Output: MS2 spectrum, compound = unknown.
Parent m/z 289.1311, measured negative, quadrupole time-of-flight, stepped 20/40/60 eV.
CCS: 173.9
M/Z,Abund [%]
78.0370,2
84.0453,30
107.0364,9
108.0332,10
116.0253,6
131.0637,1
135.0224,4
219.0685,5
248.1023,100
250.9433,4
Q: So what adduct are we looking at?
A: [M-H]-
Q: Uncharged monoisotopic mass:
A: 290.1379
Q: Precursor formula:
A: C14H17N4O3-
Q: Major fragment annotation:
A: 116.0253 C6H2N3-, 108.0332 C5H4N2O-, 84.0453 C4H6NO-
Q: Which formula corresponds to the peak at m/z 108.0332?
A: C5H4N2O-
Q: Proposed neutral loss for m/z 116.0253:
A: C8H15NO3
Q: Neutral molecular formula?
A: C14H18N4O3
Q: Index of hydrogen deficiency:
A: 8
Q: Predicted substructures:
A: urea; pyridine
Q: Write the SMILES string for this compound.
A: CCOc1ccc(NC(=O)N(C)c2c(C)noc2C)cn1
